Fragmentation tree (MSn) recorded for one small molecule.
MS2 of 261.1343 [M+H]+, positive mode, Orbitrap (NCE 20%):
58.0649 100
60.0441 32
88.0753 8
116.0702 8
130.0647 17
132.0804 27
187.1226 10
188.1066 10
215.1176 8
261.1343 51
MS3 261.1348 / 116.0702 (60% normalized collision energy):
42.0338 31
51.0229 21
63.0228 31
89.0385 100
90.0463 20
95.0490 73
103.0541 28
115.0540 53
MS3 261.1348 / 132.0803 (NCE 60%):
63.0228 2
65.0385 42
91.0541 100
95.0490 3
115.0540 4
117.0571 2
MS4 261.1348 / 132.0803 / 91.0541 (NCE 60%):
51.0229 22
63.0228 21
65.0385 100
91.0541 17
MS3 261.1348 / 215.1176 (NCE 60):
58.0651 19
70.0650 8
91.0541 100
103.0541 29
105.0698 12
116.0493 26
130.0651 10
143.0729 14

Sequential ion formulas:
C13H17N4O2+, minus C8H7N3 gives C5H10NO2+
C13H17N4O2+, minus H2N2O gives C13H15N2O+
FORMULA	C13H16N4O2
SMILES	CC(O)CNC(=O)Cn1cc(-c2ccccc2)nn1
